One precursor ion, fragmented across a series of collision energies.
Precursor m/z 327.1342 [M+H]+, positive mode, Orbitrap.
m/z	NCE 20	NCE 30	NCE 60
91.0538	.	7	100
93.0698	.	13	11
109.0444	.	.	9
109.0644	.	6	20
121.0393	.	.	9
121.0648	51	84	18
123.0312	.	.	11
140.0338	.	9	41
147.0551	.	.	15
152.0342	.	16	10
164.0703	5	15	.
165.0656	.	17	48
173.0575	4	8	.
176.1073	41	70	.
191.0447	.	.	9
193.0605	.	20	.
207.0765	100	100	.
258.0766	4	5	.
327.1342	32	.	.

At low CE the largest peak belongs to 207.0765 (C10H11N2O3+); by high CE, 91.0538 (C7H7+) is largest.
{"fragments": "207.0765 C10H11N2O3+, 193.0605 C9H9N2O3+, 176.1073 C11H14NO+, 165.0656 C8H9N2O2+, 164.0703 C9H10NO2+, 152.0342 C7H6NO3+, 147.0551 C8H7N2O+, 123.0312 C6H5NO2+", "formula": "C18H18N2O4", "smiles": "COc1ccccc1CN(C(=O)c1cncc(C(=O)O)c1)C1CC1"}
